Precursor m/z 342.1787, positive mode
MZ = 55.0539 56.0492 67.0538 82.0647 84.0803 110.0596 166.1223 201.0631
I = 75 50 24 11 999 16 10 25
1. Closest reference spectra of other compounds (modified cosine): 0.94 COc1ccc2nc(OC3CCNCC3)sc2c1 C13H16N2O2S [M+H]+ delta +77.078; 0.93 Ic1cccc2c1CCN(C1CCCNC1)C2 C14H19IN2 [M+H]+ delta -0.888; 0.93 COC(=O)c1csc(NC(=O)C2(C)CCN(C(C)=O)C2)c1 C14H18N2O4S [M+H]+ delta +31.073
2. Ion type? [M+H]+
3. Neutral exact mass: 341.1715
4. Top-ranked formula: C17H22F3N3O
5. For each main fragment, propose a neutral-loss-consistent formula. 84.0803 C5H10N+; 56.0492 C3H6N+; 55.0539 C4H7+
6. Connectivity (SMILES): CN(c1ncccc1C(F)(F)F)C1CCCN(C(=O)CC2CC2)C1
7. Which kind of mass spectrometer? Orbitrap ID-X
8. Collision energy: NCE 60
